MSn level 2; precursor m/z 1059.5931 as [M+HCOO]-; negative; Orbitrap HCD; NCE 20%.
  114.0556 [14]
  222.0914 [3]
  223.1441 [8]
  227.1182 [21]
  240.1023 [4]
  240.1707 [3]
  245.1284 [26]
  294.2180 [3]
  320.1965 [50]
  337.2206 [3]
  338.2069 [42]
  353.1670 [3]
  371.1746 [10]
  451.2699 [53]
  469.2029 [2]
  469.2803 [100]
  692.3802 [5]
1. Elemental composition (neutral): C58H78N8O8
2. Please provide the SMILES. CNC(C)C(=O)NC(C(=O)N1CCCC1C(=O)NC1c2ccccc2CC1OCC#CC#CCOC1Cc2ccccc2C1NC(=O)C1CCCN1C(=O)C(NC(=O)C(C)NC)C1CCCCC1)C1CCCCC1
